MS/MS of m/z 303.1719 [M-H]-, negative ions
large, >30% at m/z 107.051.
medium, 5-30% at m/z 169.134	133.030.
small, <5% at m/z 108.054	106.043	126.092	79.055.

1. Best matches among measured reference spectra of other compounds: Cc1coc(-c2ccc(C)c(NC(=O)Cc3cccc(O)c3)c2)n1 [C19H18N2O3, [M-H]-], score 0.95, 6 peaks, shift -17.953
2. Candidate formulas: C17H24N2O3 (+1.6 ppm), C14H25FN2O4 (-2.2 ppm), C11H25N6O2P (+5.0 ppm), C12H24F4N2O2 (+5.9 ppm), C17H27ClF2 (+7.4 ppm); 15 CHNOPSFCl formulas within 10 ppm
3. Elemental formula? C17H24N2O3
4. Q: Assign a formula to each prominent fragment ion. 169.134 C9H17N2O-; 133.030 C8H5O2-; 107.051 C7H7O-
5. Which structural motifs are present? amide; phenol; benzene ring
6. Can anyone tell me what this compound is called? N-[2-(2-cyclopentylacetamido)ethyl]-2-(3-hydroxyphenyl)acetamide
7. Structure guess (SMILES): O=C(Cc1cccc(O)c1)NCCNC(=O)CC1CCCC1
8. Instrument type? Bruker timsTOF Pro 2
9. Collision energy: 40 eV
10. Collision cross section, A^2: 169.7
